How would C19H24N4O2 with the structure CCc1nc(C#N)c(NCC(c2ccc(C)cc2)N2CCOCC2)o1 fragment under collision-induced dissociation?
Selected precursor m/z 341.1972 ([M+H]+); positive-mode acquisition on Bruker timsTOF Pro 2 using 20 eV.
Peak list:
88.076[0.25]
117.071[0.03]
144.082[0.17]
156.082[0.14]
171.093[0.28]
199.087[1.00]
254.130[0.23]
341.198[0.23]
CCS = 185.1
